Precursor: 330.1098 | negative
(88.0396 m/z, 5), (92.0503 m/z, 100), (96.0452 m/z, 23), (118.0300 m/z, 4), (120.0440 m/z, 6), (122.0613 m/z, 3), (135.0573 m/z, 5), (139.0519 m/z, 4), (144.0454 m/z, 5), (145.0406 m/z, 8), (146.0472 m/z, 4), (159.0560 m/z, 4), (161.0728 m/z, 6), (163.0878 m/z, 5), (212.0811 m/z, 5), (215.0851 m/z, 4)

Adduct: [M-H]-
Formula: C16H17N3O5
Precursor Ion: C16H16N3O5-
Fragments: 161.0728 C9H9N2O-, 145.0406 C8H5N2O-, 135.0573 C7H7N2O-, 96.0452 C5H6NO-, 92.0503 C6H6N-
Smiles: CCc1ocnc1C(=O)Nc1ccc(C(=O)NC(C)C(=O)O)cc1
Name: 2-{[4-(5-ethyl-1,3-oxazole-4-amido)phenyl]formamido}propanoic acid
Instrument: Bruker timsTOF Pro 2
Collision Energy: 60 eV
Ccs: 194.9
